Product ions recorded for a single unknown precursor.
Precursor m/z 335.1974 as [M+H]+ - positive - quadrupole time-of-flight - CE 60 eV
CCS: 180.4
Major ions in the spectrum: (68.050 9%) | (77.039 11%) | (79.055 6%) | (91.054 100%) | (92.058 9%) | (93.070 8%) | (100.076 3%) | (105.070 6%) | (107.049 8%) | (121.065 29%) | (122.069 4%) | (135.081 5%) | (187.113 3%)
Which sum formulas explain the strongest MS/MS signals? 91.054 C7H7+; 77.039 C6H5+; 68.050 C4H6N+. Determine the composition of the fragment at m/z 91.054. C7H7+. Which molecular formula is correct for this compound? C18H26N2O4. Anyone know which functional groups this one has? amide, methoxy, benzene ring, pyrrolidine. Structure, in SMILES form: COC1CC(C(N)=O)N(C(=O)COc2ccccc2C(C)(C)C)C1.
